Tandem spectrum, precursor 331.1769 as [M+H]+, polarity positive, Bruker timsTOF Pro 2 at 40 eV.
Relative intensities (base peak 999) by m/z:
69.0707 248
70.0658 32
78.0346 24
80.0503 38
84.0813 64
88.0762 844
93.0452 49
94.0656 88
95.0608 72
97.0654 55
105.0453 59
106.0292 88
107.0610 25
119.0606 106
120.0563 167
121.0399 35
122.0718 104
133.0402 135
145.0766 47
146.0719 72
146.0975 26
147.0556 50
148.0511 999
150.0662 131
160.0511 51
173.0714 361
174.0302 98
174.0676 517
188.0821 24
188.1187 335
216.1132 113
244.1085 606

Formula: C17H22N4O3
Groups: tertiary amine, pyridine, morpholine
Smiles: CC(c1nc(-c2cc(CN3CCOCC3)c[nH]c2=O)no1)C1CC1
